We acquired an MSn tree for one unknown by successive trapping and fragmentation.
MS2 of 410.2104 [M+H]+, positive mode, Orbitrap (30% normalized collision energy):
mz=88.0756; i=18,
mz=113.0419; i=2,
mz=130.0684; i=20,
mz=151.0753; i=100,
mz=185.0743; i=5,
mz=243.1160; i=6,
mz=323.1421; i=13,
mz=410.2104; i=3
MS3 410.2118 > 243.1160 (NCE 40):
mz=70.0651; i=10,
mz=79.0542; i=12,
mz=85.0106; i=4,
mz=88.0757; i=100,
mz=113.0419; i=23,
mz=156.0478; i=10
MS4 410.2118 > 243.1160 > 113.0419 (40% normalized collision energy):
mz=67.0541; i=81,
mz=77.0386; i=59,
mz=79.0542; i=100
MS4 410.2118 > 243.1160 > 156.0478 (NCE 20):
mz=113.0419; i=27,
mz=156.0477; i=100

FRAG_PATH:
C20H32N3O4S+ -(C9H13NO2)-> C11H19N2O2S+ -(C5H10N2O2)-> C6H9S+
C20H32N3O4S+ -(C9H13NO2)-> C11H19N2O2S+ -(C4H9NO)-> C7H10NOS+
{"formula": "C20H31N3O4S", "smiles": "COc1ccc(CNC(=O)NCC2(N3CCOCC3)CCSCC2)cc1OC"}
